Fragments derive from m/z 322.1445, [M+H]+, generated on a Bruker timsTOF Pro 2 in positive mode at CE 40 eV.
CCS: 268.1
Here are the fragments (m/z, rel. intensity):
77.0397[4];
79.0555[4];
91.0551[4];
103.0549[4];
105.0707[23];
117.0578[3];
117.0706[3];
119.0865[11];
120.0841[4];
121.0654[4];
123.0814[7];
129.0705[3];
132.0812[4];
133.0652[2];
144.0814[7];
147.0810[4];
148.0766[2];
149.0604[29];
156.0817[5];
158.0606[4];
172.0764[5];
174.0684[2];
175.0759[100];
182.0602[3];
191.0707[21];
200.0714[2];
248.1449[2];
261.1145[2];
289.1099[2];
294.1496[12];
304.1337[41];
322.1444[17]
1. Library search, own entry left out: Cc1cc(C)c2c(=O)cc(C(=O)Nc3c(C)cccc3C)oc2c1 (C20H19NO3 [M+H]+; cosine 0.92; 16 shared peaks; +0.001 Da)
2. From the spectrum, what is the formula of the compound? C20H19NO3
3. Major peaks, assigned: 304.1337 C20H18NO2+; 294.1496 C19H20NO2+; 175.0759 C11H11O2+; 172.0764 C11H10NO+; 105.0707 C8H9+
4. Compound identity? N-(2,6-dimethylphenyl)-7,8-dimethyl-4-oxo-4H-chromene-2-carboxamide
5. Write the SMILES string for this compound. Cc1cccc(C)c1NC(=O)c1cc(=O)c2ccc(C)c(C)c2o1
